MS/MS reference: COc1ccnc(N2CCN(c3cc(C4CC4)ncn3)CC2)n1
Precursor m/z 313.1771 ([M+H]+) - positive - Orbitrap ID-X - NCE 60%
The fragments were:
w 0-5%: [95.060 96.044 105.070 108.080 109.039 109.076 117.070 118.065 122.071 137.071 143.085 150.102 163.074]
m 5-30%: [91.054 131.085 135.091 138.066 152.082 162.102]
s 30-100%: [178.097]
